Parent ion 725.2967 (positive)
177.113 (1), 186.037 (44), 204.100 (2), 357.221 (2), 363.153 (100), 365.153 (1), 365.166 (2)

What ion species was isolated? [2M+H]+. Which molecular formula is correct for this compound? C19H20F2N2O3. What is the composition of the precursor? C38H41F4N4O6+. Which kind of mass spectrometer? Bruker timsTOF Pro 2. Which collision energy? 40 eV. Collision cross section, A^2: 261.0.
